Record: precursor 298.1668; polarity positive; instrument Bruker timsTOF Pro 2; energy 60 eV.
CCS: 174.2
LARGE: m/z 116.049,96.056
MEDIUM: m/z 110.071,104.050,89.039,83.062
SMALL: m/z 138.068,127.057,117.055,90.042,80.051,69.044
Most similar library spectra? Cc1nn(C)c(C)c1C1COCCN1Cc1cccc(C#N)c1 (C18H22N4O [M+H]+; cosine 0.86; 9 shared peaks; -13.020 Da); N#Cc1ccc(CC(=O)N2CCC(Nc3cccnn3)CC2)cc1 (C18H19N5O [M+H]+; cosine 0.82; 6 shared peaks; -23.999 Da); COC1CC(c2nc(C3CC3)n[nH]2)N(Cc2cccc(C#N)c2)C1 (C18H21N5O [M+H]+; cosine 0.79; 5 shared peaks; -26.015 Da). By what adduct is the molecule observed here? [M+H]+. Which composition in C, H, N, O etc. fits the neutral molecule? C16H19N5O. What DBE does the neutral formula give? 10. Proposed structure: Cn1ncc(CCC(=O)NC(C)(C)c2cccc(C#N)c2)n1.
